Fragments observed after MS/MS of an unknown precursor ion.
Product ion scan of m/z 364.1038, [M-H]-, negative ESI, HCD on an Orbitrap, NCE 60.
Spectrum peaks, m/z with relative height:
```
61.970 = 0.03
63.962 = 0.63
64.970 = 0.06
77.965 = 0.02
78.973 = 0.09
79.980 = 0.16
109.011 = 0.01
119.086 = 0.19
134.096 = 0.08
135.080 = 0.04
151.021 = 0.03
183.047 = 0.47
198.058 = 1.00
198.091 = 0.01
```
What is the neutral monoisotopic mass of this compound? 365.1119
Can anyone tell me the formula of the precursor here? C18H22NO3S2-
What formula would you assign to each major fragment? 198.058 C9H12NO2S-; 183.047 C9H11O2S-; 151.021 C8H7OS-; 119.086 C9H11-; 79.980 H2NO2S-; 78.973 HNO2S-; 64.970 HO2S-; 63.962 O2S-
Assignment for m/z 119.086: C9H11-
Loss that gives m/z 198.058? C9H10OS
Molecular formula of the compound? C18H23NO3S2
Rings/DBs: 8
What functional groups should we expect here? alcohol, sulfonamide, benzene ring, thiophene
Can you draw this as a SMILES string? Cc1cc(C)c(S(=O)(=O)NCC2(O)CCCc3sccc32)cc1C
